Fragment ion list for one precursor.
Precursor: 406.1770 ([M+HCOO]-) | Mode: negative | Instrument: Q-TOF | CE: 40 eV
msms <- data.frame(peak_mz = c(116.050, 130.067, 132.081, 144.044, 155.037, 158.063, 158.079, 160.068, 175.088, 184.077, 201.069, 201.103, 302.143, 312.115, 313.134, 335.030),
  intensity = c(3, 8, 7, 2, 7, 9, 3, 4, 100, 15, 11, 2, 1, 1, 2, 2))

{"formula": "C22H23N3O2", "smiles": "CCn1cc(CC(=O)N2Cc3ccccc3CC2C(N)=O)c2ccccc21"}
